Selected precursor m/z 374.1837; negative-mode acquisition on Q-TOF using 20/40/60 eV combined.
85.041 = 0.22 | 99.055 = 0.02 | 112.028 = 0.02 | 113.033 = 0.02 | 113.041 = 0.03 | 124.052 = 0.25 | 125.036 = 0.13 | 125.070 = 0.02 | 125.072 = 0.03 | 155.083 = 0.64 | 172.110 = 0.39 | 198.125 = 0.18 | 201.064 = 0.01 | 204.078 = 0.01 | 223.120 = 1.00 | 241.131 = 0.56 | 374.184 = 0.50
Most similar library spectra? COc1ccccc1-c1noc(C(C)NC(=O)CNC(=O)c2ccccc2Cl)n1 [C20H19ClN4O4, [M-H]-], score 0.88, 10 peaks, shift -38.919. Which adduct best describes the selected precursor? [M-H]-. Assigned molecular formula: C18H25N5O4. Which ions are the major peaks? 223.120 C10H15N4O2-; 172.110 C7H14N3O2-; 155.083 C7H11N2O2-. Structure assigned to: (2S)-2-amino-N-[({1-[3-(2-methoxyphenyl)-1,2,4-oxadiazol-5-yl]ethyl}carbamoyl)methyl]-3-methylbutanamide. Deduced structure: COc1ccccc1-c1noc(C(C)NC(=O)CNC(=O)C(N)C(C)C)n1.
